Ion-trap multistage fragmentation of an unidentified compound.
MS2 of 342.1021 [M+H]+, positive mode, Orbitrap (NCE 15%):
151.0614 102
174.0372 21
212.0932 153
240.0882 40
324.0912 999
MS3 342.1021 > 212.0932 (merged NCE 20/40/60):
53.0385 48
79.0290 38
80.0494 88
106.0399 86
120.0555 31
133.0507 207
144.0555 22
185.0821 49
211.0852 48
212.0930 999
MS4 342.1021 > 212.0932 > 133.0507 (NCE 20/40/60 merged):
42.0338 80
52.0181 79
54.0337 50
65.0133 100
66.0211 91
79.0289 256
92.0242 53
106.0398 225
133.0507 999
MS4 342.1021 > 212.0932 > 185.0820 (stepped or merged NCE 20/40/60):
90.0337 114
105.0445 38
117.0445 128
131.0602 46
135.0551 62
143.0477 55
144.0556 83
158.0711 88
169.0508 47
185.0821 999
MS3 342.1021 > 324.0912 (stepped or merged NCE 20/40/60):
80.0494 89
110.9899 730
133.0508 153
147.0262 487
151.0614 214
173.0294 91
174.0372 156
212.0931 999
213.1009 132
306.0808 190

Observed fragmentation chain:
C16H16N5O2S+ -(C5H6O2S)-> C11H10N5+ -(C5H5N)-> C6H5N4+
C16H16N5O2S+ -(C5H6O2S)-> C11H10N5+ -(CHN)-> C10H9N4+
C16H16N5O2S+ -(H2O)-> C16H14N5OS+
formula	C16H15N5O2S
smiles	Cn1cnc2c(NCC(O)c3ccc(-c4cccs4)o3)ncnc21
